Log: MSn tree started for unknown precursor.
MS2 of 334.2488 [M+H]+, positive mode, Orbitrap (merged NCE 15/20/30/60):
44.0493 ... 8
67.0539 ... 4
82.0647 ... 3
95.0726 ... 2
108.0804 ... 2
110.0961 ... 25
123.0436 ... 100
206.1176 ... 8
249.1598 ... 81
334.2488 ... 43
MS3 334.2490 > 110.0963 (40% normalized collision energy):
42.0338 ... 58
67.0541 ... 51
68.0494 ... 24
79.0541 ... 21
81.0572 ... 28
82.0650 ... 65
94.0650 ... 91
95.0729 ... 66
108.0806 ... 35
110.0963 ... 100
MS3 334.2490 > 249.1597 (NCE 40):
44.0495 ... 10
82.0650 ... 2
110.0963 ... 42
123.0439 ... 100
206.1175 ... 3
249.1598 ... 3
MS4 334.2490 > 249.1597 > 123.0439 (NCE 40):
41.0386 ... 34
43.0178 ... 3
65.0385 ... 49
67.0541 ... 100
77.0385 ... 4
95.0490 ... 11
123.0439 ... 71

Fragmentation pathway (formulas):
C19H32N3O2+ -(C12H20N2O2)-> C7H12N+
C19H32N3O2+ -(C5H11N)-> C14H21N2O2+ -(C7H14N2)-> C7H7O2+
Formula: C19H31N3O2
Smiles: Cc1cc(C)c(C(=O)NCC2(N3CCCCC3)CCN(C)CC2)o1
